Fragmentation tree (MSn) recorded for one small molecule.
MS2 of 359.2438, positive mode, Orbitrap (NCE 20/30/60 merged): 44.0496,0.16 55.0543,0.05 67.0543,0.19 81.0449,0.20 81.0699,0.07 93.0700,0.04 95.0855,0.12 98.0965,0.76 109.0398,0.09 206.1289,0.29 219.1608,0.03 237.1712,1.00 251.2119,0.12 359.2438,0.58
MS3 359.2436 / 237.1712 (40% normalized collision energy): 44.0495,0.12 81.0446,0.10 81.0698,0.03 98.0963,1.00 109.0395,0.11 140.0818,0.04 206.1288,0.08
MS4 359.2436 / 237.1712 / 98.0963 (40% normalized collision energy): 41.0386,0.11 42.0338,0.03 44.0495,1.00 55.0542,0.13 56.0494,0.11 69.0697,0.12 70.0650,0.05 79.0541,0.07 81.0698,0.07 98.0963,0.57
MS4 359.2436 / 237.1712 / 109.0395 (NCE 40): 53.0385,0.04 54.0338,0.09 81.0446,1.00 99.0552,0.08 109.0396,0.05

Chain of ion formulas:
C20H31N4O2+, minus C8H10O gives C12H21N4O+, minus C6H9N3O gives C6H12N+
C20H31N4O2+, minus C8H10O gives C12H21N4O+, minus C7H16N2 gives C5H5N2O+
1. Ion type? [M+H]+
2. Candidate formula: C20H30N4O2
3. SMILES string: CN(C(=O)C1CC2(CCC2)C1)C1CCCN(C(=O)Cc2ccn[nH]2)CC1
